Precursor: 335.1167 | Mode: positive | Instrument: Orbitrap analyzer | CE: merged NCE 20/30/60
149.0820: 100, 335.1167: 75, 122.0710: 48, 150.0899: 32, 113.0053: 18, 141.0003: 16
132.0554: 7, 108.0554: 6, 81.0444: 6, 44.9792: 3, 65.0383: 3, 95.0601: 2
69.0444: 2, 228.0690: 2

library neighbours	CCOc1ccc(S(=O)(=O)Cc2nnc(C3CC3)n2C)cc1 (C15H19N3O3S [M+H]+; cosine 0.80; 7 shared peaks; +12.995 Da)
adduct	[M+H]+
candidate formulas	C11H23FO8S (-1.0 ppm), C15H18N4O3S (-1.6 ppm), C9H21Cl2FN6O2 (+2.1 ppm), C10H21F3N4OS2 (-4.4 ppm), C14H23Cl2F3O (+4.8 ppm); 36 CHNOPSFCl formulas within 5 ppm
formula	C15H18N4O3S
smiles	CCOc1ccccc1S(=O)(=O)NCCn1ccn2nccc12
